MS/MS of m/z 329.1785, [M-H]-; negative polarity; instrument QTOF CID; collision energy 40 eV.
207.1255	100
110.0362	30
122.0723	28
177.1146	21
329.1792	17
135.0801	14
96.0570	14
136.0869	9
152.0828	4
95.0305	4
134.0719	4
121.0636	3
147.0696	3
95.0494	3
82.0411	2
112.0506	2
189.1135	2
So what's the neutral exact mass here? 330.1856
Composition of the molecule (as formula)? C18H23FN4O
Fragmentation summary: 207.1255 C10H15N4O-, 177.1146 C9H13N4-, 152.0828 C7H10N3O-, 136.0869 C7H10N3-, 135.0801 C9H11O-, 122.0723 C6H8N3-, 110.0362 C4H4N3O-, 96.0570 C4H6N3-
Canonical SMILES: Cc1nnc(C2OCCC2CNC2CC(c3ccccc3F)C2)[nH]1
